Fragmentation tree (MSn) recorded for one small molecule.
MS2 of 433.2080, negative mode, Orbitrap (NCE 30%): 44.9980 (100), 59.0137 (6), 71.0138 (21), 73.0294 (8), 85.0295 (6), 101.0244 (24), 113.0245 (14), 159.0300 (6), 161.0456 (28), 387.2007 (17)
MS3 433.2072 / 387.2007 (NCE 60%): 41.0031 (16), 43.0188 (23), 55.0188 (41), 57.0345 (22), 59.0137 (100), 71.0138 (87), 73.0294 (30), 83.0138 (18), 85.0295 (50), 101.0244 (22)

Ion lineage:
C20H33O10-, minus CH2O2 gives C19H31O8-
adduct	[M+HCOO]-
formula	C19H32O8
smiles	CC(=O)CCC1=C(C)C(OC2OC(CO)C(O)C(O)C2O)C(O)CC1(C)C
